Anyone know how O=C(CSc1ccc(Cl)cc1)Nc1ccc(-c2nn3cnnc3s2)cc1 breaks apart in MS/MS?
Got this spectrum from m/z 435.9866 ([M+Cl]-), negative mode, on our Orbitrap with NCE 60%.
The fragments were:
MZ:
98.989 142.972 156.988 57.975 117.045 182.967 143.024 158.035 216.034 99.997 134.006 227.037 232.995 148.022 159.001
intensity:
1000 814 168 106 105 88 58 54 52 40 38 33 29 27 25
annotation:
- [C6H4ClS-] [C7H6ClS-] [CNS-] - [C8H4ClOS-] - - - - [C7H4NS-] - - [C8H6NS-] -
